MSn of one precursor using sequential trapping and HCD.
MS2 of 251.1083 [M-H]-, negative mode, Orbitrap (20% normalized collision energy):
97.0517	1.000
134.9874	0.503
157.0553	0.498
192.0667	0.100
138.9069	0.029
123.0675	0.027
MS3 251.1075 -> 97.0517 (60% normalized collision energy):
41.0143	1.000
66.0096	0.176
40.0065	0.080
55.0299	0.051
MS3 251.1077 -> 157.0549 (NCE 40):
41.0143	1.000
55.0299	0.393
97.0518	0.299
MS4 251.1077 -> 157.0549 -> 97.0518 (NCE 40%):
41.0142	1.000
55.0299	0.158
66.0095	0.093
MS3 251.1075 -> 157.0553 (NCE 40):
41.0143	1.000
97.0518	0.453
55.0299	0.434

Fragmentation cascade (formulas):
C10H15N6S- -(C7H10N2S)-> C3H5N4-
C10H15N6S- -(C5H6N2)-> C5H9N4S- -(C2H4S)-> C3H5N4-
FORMULA	C10H16N6S
SMILES	CN=C(NC#N)NCCSCc1nc[nH]c1C
NAME	cimetidine
